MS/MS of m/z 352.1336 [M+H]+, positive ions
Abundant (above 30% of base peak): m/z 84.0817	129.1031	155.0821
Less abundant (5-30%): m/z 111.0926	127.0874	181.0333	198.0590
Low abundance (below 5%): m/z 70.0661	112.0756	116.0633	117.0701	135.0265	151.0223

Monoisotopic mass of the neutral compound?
351.1253
Candidate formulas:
C17H17N7S (-0.8 ppm), C16H21N3O4S (+3.0 ppm), C14H23F2N3OS2 (+3.6 ppm), C21H21NO2S (-8.5 ppm), C12H14F5N7 (+9.2 ppm); 75 CHNOPSFCl formulas within 10 ppm
Give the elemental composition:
C16H21N3O4S
Any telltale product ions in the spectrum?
84.0817 = tetrahydropyridinium (piperidine type)
So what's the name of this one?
3-[(1,1-dioxo-2,3-dihydro-1lambda6-benzothiophen-3-yl)methyl]-1-(1-methyl-2-oxopiperidin-3-yl)urea
Give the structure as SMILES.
C1(=O)C(NC(=O)NCC2CS(=O)(=O)c3ccccc32)CCCN1C
Instrument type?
Bruker timsTOF Pro 2
Energy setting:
40 eV
CCS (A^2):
176.3
